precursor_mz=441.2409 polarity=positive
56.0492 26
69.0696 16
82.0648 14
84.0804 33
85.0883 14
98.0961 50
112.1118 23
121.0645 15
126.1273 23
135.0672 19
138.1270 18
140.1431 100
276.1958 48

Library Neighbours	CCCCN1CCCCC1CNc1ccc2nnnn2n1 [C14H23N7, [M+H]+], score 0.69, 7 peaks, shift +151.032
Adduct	[M+H]+
Formula	C22H36N2O5S
Rdbe	6
Class	Organic acids and derivatives > Carboxylic acids and derivatives > Amino acids, peptides, and analogues
Groups	carboxylic acid, secondary amine, sulfonamide, benzene ring, piperidine
Name	tirofiban
Smiles	CCCCS(=O)(=O)NC(Cc1ccc(OCCCCC2CCNCC2)cc1)C(=O)O
Instrument	Orbitrap ID-X
Collision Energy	NCE 60
